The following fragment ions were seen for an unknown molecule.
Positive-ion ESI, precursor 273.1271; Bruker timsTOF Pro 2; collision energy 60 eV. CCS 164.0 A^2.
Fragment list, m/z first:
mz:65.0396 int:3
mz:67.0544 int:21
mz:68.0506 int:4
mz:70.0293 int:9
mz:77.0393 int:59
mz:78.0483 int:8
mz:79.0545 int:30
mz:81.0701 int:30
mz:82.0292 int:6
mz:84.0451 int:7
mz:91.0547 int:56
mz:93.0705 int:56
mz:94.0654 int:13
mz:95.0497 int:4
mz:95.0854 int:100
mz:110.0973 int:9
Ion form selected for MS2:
[M+H]+
Looking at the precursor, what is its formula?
C12H21N2O3S+
Fragmentation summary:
95.0854 C7H11+, 94.0654 C6H8N+, 93.0705 C7H9+, 91.0547 C7H7+, 81.0701 C6H9+, 79.0545 C6H7+, 77.0393 C6H5+, 67.0544 C5H7+
Give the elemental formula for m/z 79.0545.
C6H7+
Proposed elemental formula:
C12H20N2O3S
What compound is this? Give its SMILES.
O=C(N1CCS(=O)(=O)CC1)N1CC2(CCCC2)C1
